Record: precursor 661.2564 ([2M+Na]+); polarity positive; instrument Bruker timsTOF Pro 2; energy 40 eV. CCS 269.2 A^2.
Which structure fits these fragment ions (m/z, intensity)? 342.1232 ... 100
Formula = C16H18FN3O3
